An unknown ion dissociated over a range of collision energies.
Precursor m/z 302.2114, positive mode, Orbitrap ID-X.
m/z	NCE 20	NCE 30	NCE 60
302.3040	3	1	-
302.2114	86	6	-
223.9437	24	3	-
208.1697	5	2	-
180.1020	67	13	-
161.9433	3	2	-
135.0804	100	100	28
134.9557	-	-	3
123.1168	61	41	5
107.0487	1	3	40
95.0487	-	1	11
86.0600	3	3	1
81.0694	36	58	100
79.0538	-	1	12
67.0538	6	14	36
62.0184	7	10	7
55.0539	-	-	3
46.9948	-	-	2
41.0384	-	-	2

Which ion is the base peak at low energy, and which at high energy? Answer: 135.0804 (C9H11O+) and 81.0694 (C6H9+), respectively.
Adduct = [M+H]+
Fragments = 180.1020 C10H14NO2+, 135.0804 C9H11O+, 123.1168 C9H15+, 107.0487 C7H7O+, 95.0487 C6H7O+, 81.0694 C6H9+, 79.0538 C6H7+, 67.0538 C5H7+
Formula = C19H27NO2
Smiles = CCC(Oc1ccccc1)C(=O)NC(C)C1CC2CCC1C2
